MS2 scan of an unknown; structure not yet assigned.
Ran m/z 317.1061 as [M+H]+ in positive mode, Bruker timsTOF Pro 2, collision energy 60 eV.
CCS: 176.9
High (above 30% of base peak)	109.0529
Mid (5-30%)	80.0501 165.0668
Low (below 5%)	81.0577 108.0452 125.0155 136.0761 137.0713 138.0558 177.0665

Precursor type [M+H]+; M(neutral) = 317.1061 - 1.0073 = 316.0988 Da.
Of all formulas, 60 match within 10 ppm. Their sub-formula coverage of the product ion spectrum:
C10H17ClN8S +0.9 ppm, 100%
C17H17ClN2O2 +3.1 ppm, 100%
C12H18Cl2N6 +5.8 ppm, 100%
C11H12N10S +6.7 ppm, 100%
Coverage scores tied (C17H17ClN2O2, C12H18Cl2N6); formula set to C17H17ClN2O2 (+3.1 ppm, RDBE 10).
Key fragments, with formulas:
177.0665 C9H9N2O2+, loss of C8H9Cl
108.0452 C6H6NO+, loss of C11H12ClNO
80.0501 C5H6N+, loss of C12H12ClNO2
Best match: 4-{3-[(2-chlorophenyl)methyl]azetidine-1-carbonyl}-1-methyl-1,2-dihydropyridin-2-one (C17H17ClN2O2), SMILES Cn1ccc(C(=O)N2CC(Cc3ccccc3Cl)C2)cc1=O
